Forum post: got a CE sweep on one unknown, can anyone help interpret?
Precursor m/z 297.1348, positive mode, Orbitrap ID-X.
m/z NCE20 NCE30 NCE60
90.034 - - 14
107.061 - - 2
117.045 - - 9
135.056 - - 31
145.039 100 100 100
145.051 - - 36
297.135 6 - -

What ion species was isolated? [M+H]+. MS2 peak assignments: 145.039 C8H5N2O+; 135.056 C7H7N2O+; 90.034 C6H4N+. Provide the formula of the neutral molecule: C16H16N4O2. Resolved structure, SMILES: C1CCN(C(=O)c2ccc3[nH]ncc3c2)C1c1cc(C)on1.
